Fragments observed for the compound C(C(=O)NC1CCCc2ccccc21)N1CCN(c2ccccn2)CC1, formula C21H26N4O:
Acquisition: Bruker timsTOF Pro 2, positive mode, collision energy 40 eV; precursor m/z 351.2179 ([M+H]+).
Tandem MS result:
<x>221.1400 176.1188 147.0922 131.0860 129.0703 121.0766 116.0625 91.0547</x>
<I>23 106 165 999 33 441 31 119</I>
<ann>"C11H17N4O+" "C10H14N3+" "C9H11N2+" "C10H11+" "C10H9+" "C7H9N2+" "C9H8+" "C7H7+"</ann>
CCS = 190.7
